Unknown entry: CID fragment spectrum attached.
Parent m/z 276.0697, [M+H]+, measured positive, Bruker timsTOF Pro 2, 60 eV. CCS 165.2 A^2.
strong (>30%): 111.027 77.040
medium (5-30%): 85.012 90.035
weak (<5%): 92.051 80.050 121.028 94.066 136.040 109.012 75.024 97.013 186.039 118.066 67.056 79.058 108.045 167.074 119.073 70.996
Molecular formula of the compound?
C14H13NO3S
Please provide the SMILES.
CC(C(=O)Nc1cccc(C(=O)O)c1)c1ccsc1
Title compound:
3-[2-(thiophen-3-yl)propanamido]benzoic acid
